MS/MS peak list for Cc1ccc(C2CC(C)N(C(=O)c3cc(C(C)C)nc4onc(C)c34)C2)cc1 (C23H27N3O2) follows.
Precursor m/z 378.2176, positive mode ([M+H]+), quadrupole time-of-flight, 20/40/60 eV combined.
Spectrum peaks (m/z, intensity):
strong (>30%): 220.1092 [C11H14N3O2+] 378.2191 [C23H28N3O2+]
medium (5-30%): 105.0706 [C8H9+] 129.0707 [C10H9+] 131.0867 [C10H11+] 159.1180 [C12H15+] 189.0725 190.0706 204.0792 205.0911 232.1089 [C12H14N3O2+] 246.1248 [C13H16N3O2+] 336.1717 [C20H22N3O2+]
weak (<5%): 144.0938 [C11H12+] 147.0566 320.1407 [C19H18N3O2+]
Collision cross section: 201.2
